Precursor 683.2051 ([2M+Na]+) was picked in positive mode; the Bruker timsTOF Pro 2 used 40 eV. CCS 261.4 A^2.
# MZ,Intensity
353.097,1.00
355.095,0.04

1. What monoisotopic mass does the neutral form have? 330.1072
2. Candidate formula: C14H22N2O3S2
3. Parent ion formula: C28H44N4NaO6S4+
